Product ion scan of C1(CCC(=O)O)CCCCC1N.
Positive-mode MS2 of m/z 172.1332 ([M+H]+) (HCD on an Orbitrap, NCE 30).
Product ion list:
Ion m/z	119.0853	95.0853	137.0960	109.1010	91.0540	93.0696	67.0540	155.1066	172.1332
I(rel)	100	54	53	32	26	21	17	8	6
annotation	C9H11+	C7H11+	C9H13O+	C8H13+	C7H7+	C7H9+	C5H7+	C9H15O2+	C9H18NO2+
